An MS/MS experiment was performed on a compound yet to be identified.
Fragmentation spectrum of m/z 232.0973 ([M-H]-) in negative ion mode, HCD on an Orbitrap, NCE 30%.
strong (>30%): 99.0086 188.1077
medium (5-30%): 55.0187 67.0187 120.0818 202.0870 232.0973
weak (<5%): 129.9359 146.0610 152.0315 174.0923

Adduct [M-H]- -> M = 232.0973 + 1.0073 = 233.1046 Da
We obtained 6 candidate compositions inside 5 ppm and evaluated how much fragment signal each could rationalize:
C11H17F2NS -1.7 ppm, 44%
C7H16N5O2P +1.8 ppm, 13%
C13H15NO3 -2.6 ppm, 99%
C6H12FN7O2 +4.0 ppm, 13%
C13H15NO3 accounts for m/z 188.1077 as C12H14NO-, something the runner-up C11H17F2NS cannot do.
With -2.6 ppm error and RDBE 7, C13H15NO3 fits the fragments better than the alternatives.
What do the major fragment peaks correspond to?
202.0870 C12H12NO2-, loss of formaldehyde (CH2O)
188.1077 C12H14NO-, loss of carbon dioxide (CO2)
146.0610 C9H8NO-, loss of C4H6O2
120.0818 C8H10N-, loss of C5H4O3
99.0086 C4H3O3-, loss of C9H11N
67.0187 C4H3O-, loss of C9H11NO2
55.0187 C3H3O-, loss of C10H11NO2
Compound: Cc1ccc(N2CC(C(=O)O)CC2=O)cc1C; Formula: C13H15NO3
